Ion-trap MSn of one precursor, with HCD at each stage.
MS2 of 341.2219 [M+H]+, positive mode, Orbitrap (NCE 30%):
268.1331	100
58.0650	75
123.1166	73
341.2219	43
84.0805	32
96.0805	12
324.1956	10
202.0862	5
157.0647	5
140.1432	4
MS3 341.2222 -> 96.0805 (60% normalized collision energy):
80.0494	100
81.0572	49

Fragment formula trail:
C21H29N2O2+ -(C15H19NO2)-> C6H10N+
Q: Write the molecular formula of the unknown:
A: C21H28N2O2
Q: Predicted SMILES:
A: CC1(C)CC(NC(=O)COc2ccc3ccccc3c2)CC(C)(C)N1
